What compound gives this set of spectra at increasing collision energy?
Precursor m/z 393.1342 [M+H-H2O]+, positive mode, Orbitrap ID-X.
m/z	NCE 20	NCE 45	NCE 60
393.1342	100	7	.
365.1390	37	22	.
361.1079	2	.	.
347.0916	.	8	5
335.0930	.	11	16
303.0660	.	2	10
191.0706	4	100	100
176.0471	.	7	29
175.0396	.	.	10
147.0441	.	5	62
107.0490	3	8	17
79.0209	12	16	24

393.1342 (C23H21O6+) rules the low-energy spectrum, and 191.0706 (C11H11O3+) rules the high-energy one.
- Formula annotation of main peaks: 365.1390 C22H21O5+, 335.0930 C20H15O5+, 303.0660 C19H11O4+, 191.0706 C11H11O3+, 176.0471 C10H8O3+, 175.0396 C10H7O3+, 147.0441 C9H7O2+, 107.0490 C7H7O+
- What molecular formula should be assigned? C23H22O7
- Structural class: Rotenoids
- Predicted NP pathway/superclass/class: Shikimates and Phenylpropanoids; Isoflavonoids; Rotenoids
- Record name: Sarcolobine
- Output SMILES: COc1cc2c(cc1OC)C1(O)C(=O)c3ccc4c(c3OC1CO2)C1C(O4)C1(C)C
